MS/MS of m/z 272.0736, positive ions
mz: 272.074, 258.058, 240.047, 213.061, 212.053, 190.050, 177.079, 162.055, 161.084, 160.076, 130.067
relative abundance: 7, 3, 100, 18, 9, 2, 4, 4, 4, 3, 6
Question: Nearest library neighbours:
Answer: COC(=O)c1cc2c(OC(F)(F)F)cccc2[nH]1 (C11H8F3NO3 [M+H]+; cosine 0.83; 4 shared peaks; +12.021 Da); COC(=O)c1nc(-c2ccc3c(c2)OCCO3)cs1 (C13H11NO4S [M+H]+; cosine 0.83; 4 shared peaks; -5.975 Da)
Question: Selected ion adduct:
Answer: [M+H]+
Question: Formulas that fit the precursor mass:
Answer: C10H14ClN5S (+1.8 ppm), C12H11F2NO4 (+2.6 ppm), C10H8F3N5O (-6.5 ppm), C12H12ClF2N3 (-9.1 ppm); 29 CHNOPSFCl formulas within 10 ppm
Question: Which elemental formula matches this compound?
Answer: C12H11F2NO4
Question: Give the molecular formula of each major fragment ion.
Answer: 240.047 C11H8F2NO3+, 213.061 C10H9F2NO2+, 212.053 C10H8F2NO2+, 162.055 C9H8NO2+, 161.084 C10H11NO+
Question: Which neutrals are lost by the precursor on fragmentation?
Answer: CH4O (methanol) to 240.047
Question: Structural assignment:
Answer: COC(=O)c1cc2c(OC(F)F)c(OC)ccc2[nH]1
Question: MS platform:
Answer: Bruker timsTOF Pro 2
Question: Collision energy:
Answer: 20 eV
Question: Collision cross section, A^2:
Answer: 153.9
